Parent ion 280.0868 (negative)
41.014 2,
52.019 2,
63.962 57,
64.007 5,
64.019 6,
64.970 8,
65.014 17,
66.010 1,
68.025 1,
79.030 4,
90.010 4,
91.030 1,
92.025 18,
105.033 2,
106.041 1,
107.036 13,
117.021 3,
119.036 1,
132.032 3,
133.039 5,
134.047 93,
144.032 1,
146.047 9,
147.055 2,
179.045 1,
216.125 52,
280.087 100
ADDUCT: [M-H]-
CANDIDATE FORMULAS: C9H17FN3O4P (0.0 ppm), C8H13F2N5O4 (+1.8 ppm), C11H15N5O2S (-2.0 ppm), C12H16N3O3P (+4.1 ppm); 13 CHNOPSFCl formulas within 5 ppm
FORMULA: C11H15N5O2S
PRECURSOR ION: C11H14N5O2S-
FRAGMENTS: 216.125 C11H14N5-, 146.047 C6H4N5-, 134.047 C5H4N5-, 64.970 HO2S-, 63.962 O2S-
SMILES: S1(=O)(=O)CCC(CNc2ncnc3[nH]ncc23)CC1
INSTRUMENT: Orbitrap ID-X, MSn scans merged into one pseudo-MS2
COLLISION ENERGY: merged NCE 20/30/40/45/60
